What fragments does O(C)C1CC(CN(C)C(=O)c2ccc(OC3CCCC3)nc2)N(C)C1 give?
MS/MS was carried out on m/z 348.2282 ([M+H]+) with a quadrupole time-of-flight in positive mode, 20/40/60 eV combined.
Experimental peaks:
# large, above 30% of base peak
122.024 348.230
# medium, 5-30%
94.029 96.081 128.108 280.167
# small, below 5%
94.066 248.140
